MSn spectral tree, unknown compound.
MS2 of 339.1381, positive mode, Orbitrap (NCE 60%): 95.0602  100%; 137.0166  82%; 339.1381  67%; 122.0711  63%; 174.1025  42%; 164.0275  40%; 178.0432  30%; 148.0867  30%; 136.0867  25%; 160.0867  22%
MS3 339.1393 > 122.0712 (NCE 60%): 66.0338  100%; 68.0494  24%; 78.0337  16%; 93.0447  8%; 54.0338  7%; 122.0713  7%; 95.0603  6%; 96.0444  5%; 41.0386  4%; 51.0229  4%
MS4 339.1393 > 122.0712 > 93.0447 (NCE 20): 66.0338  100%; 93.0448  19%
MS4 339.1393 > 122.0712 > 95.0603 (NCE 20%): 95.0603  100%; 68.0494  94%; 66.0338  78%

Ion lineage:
C17H19N6S+ -(C11H11N3S)-> C6H8N3+ -(CH3N)-> C5H5N2+
C17H19N6S+ -(C11H11N3S)-> C6H8N3+ -(CHN)-> C5H7N2+
adduct	[M+H]+
formula	C17H18N6S
smiles	Cc1cncnc1N1CC2CN(c3nc4cnccc4s3)CC2C1
